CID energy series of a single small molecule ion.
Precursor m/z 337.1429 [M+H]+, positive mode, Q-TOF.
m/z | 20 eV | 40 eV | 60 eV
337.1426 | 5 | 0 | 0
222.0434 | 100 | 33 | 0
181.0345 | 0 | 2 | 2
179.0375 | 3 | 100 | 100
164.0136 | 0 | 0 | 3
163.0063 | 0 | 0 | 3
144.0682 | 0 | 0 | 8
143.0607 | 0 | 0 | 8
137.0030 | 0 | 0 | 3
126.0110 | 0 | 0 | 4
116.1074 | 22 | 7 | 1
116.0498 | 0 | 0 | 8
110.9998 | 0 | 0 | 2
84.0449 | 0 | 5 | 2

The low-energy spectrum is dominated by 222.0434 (C10H9ClN3O+), the high-energy spectrum by 179.0375 (C9H8ClN2+).
FRAGMENTS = 222.0434 C10H9ClN3O+; 179.0375 C9H8ClN2+; 116.1074 C6H14NO+
FORMULA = C16H21ClN4O2
SMILES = Clc1cccc2nc(CNC(=O)N3CCCOCC3C)n(C)c12
